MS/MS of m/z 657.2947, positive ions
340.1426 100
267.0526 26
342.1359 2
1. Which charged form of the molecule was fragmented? [2M+Na]+
2. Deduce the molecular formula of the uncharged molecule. C12H23N5O3S
3. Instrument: Bruker timsTOF Pro 2
4. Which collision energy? 40 eV
5. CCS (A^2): 232.9
